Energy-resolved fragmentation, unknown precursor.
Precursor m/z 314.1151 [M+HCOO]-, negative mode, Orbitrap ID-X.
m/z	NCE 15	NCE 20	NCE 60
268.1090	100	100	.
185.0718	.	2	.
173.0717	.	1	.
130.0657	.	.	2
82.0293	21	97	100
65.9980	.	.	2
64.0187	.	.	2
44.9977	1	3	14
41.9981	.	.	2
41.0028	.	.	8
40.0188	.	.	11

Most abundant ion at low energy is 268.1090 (C15H14N3O2-); at high energy it is 82.0293 (C4H4NO-).
{"fragments": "268.1090 C15H14N3O2-, 82.0293 C4H4NO-, 40.0188 C2H2N-", "formula": "C15H15N3O2", "smiles": "Cc1ccc2[nH]c(C(=O)NCc3cc(C)on3)cc2c1"}
